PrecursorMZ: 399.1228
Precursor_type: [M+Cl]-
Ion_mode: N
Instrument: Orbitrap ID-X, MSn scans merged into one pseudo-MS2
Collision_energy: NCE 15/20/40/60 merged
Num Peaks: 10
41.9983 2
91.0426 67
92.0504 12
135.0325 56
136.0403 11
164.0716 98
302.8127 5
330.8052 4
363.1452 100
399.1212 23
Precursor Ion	C20H20ClN4O3-
Neutral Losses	ClH (hydrogen chloride) to 363.1452
Formula	C20H20N4O3
Groups	ester, urea, benzene ring, pyrazole
Smiles	CCOC(=O)c1ccc(NC(=O)NCc2ccc(-n3cccn3)cc2)cc1
